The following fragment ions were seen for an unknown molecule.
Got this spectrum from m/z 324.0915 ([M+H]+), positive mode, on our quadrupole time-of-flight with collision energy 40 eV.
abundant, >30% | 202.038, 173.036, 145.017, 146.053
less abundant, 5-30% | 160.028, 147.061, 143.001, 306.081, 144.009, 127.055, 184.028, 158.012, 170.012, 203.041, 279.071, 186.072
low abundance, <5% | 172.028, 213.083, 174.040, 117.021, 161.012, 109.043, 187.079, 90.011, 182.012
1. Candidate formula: C15H15ClFN3O2
2. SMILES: COc1ncc(Cl)c(N2CC(O)CC2c2cccc(F)c2)n1
